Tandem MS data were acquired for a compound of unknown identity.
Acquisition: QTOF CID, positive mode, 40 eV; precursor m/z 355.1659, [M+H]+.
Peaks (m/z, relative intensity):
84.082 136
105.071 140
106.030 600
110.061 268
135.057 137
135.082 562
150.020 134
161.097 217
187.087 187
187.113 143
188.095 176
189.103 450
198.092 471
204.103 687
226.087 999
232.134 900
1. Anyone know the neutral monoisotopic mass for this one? 354.1580
2. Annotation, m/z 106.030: C6H4NO+
3. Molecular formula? C20H22N2O4
4. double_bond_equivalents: 11
5. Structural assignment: Cc1ccc(OC2CCN(C(=O)c3ccc(C(=O)O)nc3)CC2)cc1C
6. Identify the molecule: 5-[4-(3,4-dimethylphenoxy)piperidine-1-carbonyl]pyridine-2-carboxylic acid
